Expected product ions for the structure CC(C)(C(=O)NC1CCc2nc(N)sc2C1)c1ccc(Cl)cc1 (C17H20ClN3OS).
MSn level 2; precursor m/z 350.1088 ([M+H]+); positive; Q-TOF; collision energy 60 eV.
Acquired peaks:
# intense [>30%]
111.0272, 125.0159, 153.0483
# moderate [5-30%]
77.0395, 94.0661, 99.0268, 126.0379, 127.0337, 136.0228, 151.0332
# faint [<5%]
89.0394, 93.0576, 109.0113, 113.0156
Collision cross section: 174.3
